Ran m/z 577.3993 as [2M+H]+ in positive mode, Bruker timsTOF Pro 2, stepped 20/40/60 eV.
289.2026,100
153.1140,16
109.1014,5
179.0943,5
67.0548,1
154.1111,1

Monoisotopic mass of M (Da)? 288.1950. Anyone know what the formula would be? C16H24N4O. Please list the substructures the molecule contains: amide; piperidine. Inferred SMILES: O=C(C1CCC2CC2CC1)N1CCC(c2nnc[nH]2)CC1.
